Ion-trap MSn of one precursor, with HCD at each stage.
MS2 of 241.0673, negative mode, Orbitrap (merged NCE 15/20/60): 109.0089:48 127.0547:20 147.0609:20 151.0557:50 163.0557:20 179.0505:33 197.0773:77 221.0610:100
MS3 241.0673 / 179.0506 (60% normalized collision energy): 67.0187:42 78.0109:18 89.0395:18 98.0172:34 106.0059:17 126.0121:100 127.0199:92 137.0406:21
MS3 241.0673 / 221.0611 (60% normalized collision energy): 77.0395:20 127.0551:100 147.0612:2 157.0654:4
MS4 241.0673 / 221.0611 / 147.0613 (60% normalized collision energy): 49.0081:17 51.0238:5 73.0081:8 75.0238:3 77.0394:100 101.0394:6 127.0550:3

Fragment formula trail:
C12H11F2O3-, minus C2H3FO gives C10H8FO2-
C12H11F2O3-, minus FH gives C12H10FO3-, minus C2H2O3 gives C10H8F-
ADDUCT: [M-H]-
FORMULA: C12H12F2O3
SMILES: C1CC(C(=O)O)(c2ccc(F)cc2F)CCO1
